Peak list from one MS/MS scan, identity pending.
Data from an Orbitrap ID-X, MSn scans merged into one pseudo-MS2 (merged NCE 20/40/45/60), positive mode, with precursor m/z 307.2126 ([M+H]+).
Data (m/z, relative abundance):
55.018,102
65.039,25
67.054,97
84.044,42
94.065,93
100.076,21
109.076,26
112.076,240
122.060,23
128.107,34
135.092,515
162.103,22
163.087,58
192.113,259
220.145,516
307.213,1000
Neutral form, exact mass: 306.2056
Elemental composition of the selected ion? C16H27N4O2+
Determine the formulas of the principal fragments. 220.145 C12H18N3O+; 192.113 C10H14N3O+; 163.087 C9H11N2O+; 135.092 C8H11N2+; 112.076 C6H10NO+; 94.065 C6H8N+; 67.054 C5H7+; 55.018 C3H3O+
What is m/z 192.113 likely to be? C10H14N3O+
What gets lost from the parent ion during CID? C4H9NO (morpholine) to 220.145
Which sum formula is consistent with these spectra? C16H26N4O2
What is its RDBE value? 6
Structural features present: amide, tertiary amine, morpholine, imidazole
Any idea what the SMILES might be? C1CN(CCCNC(=O)C2CCc3nc(C)[nH]c3C2)CCO1
